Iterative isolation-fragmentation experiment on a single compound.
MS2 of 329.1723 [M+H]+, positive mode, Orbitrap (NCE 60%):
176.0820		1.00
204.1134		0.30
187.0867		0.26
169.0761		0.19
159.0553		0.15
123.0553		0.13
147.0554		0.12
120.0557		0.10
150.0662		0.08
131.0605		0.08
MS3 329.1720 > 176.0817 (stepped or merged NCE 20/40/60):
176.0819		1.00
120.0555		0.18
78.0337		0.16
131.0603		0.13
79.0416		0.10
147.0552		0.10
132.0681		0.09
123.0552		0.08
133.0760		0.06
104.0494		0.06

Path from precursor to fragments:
C16H21N6O2+ -(C7H11N3O)-> C9H10N3O+
FORMULA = C16H20N6O2
SMILES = CNC(=O)c1ccn(C2CCCN(c3ccncc3C(N)=O)C2)n1
